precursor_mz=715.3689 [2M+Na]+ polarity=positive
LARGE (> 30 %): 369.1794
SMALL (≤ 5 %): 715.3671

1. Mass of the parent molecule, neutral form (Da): 346.1893
2. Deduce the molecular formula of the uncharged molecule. C19H26N2O4
3. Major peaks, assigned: 369.1794 C19H26N2NaO4+
4. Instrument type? Bruker timsTOF Pro 2
5. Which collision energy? 20 eV
6. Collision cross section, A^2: 258.4
